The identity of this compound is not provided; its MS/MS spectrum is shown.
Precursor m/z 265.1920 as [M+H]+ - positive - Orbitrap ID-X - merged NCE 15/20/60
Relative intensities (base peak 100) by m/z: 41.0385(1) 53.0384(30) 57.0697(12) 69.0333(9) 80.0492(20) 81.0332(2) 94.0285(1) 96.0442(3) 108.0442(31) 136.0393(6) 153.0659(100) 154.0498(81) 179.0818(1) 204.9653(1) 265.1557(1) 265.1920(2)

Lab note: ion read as [M+H]+, so M = 265.1920 - 1.0073 = 264.1847 Da.
The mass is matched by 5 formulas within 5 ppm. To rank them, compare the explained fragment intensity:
C15H24N2O2 +3.6 ppm, 73%
C8H24N8S +1.0 ppm, 48%
C13H29O3P -2.7 ppm, 4%
Alternative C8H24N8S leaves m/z 108.0442 unexplained; C15H24N2O2 annotates it as C6H6NO+.
The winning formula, C15H24N2O2, shows a +3.6 ppm deviation and RDBE 5.
Reading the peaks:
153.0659 C7H9N2O2+, loss of C8H16
136.0393 C7H6NO2+, loss of C8H19N
108.0442 C6H6NO+, loss of C9H19NO
80.0492 C5H6N+, loss of C10H19NO2
69.0333 C4H5O+, loss of C11H20N2O
57.0697 C4H9+, loss of C11H16N2O2; butyl cation
53.0384 C4H5+, loss of C11H20N2O2
Bond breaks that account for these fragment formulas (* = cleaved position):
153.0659 *NC(=O)c1ncoc1C1CC1
136.0393 *C(=O)c1ncoc1C1CC1
108.0442 *c1ncoc1C1CC1
57.0697 *C(C)(C)C
With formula C15H24N2O2, the structure that explains the spectrum is CC(C)(C)CC(C)(C)NC(=O)c1ncoc1C1CC1.
